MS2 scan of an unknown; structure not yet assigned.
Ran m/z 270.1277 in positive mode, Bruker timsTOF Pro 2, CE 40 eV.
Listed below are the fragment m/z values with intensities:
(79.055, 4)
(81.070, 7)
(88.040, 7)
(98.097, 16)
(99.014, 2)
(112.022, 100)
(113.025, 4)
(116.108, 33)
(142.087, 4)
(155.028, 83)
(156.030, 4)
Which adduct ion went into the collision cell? [M+H]+. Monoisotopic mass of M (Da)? 269.1198. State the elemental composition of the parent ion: C12H20N3O2S+. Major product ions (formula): 155.028 C6H7N2OS+, 116.108 C6H14NO+, 112.022 C5H6NS+. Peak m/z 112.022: C5H6NS+. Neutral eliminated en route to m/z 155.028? C6H13NO. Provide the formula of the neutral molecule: C12H19N3O2S. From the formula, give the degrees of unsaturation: 5. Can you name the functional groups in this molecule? alcohol, urea, piperidine, thiazole. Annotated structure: O=C(NCCc1nccs1)N1CCCC(CO)C1.
